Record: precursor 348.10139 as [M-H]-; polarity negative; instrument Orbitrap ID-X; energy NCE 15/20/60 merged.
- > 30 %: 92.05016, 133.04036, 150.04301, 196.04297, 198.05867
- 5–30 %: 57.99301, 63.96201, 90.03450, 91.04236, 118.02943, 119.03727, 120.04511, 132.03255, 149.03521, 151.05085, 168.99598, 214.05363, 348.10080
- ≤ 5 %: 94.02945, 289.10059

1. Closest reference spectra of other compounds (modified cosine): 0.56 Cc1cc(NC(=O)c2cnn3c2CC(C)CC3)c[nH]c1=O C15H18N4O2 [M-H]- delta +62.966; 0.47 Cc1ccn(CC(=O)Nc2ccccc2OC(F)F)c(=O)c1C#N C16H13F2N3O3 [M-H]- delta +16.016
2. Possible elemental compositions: C11H20ClN7O2S (-0.3 ppm), C13H17F2N3O6 (+0.4 ppm), C16H19N3O4S (-2.8 ppm), C12H22ClF2NO6 (-4.9 ppm); 43 CHNOPSFCl formulas within 5 ppm
3. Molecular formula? C16H19N3O4S
4. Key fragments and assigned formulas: 198.05867 C9H12NO2S-, 196.04297 C9H10NO2S-, 150.04301 C7H6N2O2-, 133.04036 C7H5N2O-, 92.05016 C6H6N-
5. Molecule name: Resminostat
6. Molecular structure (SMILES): CN(C)Cc1ccc(S(=O)(=O)n2ccc(C=CC(=O)NO)c2)cc1
